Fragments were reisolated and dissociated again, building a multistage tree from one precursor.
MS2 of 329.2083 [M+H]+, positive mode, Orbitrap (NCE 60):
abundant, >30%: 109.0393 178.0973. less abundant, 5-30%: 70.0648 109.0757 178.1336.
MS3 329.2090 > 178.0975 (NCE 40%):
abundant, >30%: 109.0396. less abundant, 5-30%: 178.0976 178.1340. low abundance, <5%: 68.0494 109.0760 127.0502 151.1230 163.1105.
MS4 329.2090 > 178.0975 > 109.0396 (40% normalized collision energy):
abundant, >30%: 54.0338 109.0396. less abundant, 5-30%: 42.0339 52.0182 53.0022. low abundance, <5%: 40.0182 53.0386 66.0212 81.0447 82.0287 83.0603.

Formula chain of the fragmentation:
C17H25N6O+ -(C8H13N3)-> C9H12N3O+ -(C4H7N)-> C5H5N2O+
1. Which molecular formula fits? C17H24N6O
2. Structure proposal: Cc1cc(N2CCN(C(=O)c3ccnn3C)CC2)nc(C(C)C)n1
